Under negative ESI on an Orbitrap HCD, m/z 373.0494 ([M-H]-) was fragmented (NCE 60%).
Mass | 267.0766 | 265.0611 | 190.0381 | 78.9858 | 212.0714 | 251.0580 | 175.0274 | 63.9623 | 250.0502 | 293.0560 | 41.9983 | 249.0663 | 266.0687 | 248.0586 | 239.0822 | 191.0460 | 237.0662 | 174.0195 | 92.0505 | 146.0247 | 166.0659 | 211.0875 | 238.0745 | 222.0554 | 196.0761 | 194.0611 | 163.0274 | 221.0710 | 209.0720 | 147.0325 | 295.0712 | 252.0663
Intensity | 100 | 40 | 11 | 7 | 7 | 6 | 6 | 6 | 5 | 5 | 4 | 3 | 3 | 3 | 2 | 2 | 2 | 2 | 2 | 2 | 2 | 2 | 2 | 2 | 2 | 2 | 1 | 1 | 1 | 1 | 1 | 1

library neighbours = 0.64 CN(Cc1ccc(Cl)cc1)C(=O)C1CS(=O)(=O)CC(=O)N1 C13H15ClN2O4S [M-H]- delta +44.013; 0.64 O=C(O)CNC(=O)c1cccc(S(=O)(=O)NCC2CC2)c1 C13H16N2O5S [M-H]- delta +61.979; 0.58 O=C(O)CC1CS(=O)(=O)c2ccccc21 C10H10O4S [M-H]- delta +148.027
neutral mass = 374.0573
formula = C17H14N2O6S
precursor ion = C17H13N2O6S-
fragments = 293.0560 C16H9N2O4-, 267.0766 C15H11N2O3-, 265.0611 C15H9N2O3-, 250.0502 C15H8NO3-, 249.0663 C15H9N2O2-, 78.9858 CH3O2S-, 63.9623 O2S-, 41.9983 CNO-
rdbe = 12
class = Organoheterocyclic compounds > Benzopyrans > 1-benzopyrans
smiles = c1cccc(Oc2cc3c(=O)c(NC=O)coc3cc2NS(C)(=O)=O)c1
name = Iguratimod
